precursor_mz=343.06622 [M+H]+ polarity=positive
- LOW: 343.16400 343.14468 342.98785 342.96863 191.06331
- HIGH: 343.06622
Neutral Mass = 342.0594
Formula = C18H15ClN2OS
Precursor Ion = C18H16ClN2OS+
Name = 2-(4-chlorophenyl)-N-[3-(2-methyl-1,3-thiazol-4-yl)phenyl]acetamide
Smiles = c1(CC(=O)Nc2cccc(-c3csc(C)n3)c2)ccc(Cl)cc1
Instrument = Orbitrap ID-X
Collision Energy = NCE 20
